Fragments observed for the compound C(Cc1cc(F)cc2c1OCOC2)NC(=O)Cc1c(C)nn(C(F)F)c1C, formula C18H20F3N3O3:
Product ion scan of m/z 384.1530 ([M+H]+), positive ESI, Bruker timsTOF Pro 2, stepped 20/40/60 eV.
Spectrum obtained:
77.0387 34 C6H5+
103.0543 79 C8H7+
109.0765 572 C6H9N2+
123.0609 249 C8H8F+
149.0401 30 C9H6FO+
150.0721 49
151.0560 823
159.0735 999
168.0822 68 C9H11FNO+
169.0467 83
187.0681 45 C8H9F2N2O+
257.1088 135 C15H14FN2O+
277.1145 53
285.1037 40 C16H14FN2O2+
286.1355 51 C16H17FN3O+
314.1294 93 C17H17FN3O2+
316.1406 34
334.1361 148 C17H18F2N3O2+
354.1427 604 C17H19F3N3O2+
384.1532 894 C18H21F3N3O3+
Collision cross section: 181.4
